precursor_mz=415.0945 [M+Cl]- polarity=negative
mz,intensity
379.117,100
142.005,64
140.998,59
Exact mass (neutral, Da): 380.1251
Give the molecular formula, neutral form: C17H21ClN4O4
Annotate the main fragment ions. 379.117 C17H20ClN4O4-
Double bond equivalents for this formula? 9
Elucidated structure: COc1ccc(Cl)cc1NC(=O)CN1CCC2(CC1)NC(=O)N(C)C2=O
Which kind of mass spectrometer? Orbitrap ID-X
Energy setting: stepped or merged NCE 15/20/60
